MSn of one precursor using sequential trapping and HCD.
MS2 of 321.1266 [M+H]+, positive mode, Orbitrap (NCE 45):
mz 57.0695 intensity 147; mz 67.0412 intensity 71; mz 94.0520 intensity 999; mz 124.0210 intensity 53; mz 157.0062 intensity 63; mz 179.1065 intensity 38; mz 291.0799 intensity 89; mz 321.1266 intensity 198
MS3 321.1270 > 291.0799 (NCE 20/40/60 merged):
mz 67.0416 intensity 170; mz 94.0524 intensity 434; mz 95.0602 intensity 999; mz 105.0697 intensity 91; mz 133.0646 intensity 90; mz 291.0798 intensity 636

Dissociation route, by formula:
C16H21N2O3S+ -(C2H6)-> C14H15N2O3S+
Question: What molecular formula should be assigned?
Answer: C16H20N2O3S
Question: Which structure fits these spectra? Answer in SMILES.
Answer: COc1ccc(C(C)(C)C)cc1S(=O)(=O)Nc1cccnc1
